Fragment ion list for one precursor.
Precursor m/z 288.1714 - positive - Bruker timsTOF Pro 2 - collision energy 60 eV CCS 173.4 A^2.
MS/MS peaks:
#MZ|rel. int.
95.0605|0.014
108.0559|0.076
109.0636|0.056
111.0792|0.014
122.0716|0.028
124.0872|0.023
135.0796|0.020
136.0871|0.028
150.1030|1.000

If [M+H]+ is correct, the neutral compound is 288.1714 - 1.0073 = 287.1641 Da.
Within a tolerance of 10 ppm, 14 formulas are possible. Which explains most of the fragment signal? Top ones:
C9H21N9S +0.2 ppm, 100%
C13H22FN3O3 -1.4 ppm, 100%
C16H21N3O2 +2.6 ppm, 100%
C11H22ClN7 +5.6 ppm, 100%
C16H21N3O2 or C9H21N9S? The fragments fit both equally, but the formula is C16H21N3O2 (+2.6 ppm, RDBE 8).
Diagnostic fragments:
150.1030 C8H12N3+, loss of C8H10O2
109.0636 C7H9O+, loss of C9H13N3O
108.0559 C5H6N3+, loss of C11H16O2
Each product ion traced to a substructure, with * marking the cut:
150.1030 *C(C)c1nnc2n1CCCC2
109.0636 *COc1ccc(*)cc1
We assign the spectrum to 3-[1-(4-ethoxyphenoxy)ethyl]-5H,6H,7H,8H-[1,2,4]triazolo[4,3-a]pyridine, formula C16H21N3O2, SMILES CCOc1ccc(OC(C)c2nnc3n2CCCC3)cc1.
Alternative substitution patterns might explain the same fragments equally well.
